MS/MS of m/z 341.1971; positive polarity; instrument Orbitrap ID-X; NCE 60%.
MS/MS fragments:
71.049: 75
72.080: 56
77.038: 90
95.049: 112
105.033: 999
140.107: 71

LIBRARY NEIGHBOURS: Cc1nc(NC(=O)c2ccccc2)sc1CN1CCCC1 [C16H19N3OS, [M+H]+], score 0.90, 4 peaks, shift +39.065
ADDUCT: [M+H]+
NEUTRAL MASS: 340.1899
FORMULA: C19H24N4O2
FRAGMENTS: 105.033 C7H5O+; 95.049 C6H7O+; 77.038 C6H5+
RDBE: 10
SMILES: O=C(Nc1cn[nH]c1C1CCCN(C2CCOC2)C1)c1ccccc1
